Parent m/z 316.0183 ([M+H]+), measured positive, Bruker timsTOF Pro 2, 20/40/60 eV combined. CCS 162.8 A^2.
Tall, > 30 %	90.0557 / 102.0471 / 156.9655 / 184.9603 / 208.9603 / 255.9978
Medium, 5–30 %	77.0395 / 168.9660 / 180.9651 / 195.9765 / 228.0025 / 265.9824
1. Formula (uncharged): C12H14BrNO4
2. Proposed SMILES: COCC(=O)NC(CC(=O)O)c1cccc(Br)c1
